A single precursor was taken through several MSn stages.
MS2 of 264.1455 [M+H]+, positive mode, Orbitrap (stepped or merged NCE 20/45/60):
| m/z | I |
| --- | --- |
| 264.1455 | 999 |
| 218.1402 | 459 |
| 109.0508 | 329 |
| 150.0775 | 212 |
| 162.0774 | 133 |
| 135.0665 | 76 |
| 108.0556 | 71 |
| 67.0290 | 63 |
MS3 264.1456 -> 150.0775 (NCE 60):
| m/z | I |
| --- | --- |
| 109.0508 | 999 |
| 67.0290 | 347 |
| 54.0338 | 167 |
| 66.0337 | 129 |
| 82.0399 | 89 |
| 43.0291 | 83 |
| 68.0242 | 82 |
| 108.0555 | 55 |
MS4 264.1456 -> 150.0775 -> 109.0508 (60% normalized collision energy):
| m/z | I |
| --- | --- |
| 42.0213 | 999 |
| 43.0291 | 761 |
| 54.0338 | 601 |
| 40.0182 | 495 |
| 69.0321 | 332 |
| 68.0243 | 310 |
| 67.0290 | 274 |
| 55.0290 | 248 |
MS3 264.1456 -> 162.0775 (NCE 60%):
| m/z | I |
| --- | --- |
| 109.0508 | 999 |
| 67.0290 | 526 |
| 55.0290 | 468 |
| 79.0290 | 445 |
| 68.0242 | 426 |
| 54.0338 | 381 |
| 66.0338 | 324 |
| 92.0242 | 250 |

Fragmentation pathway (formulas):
C12H18N5O2+ -(C6H10O2)-> C6H8N5+ -(C2H3N)-> C4H5N4+
C12H18N5O2+ -(C5H10O2)-> C7H8N5+
Formula	C12H17N5O2
Smiles	CCCCC(Nc1cc(C)nc2ncnn12)C(=O)O
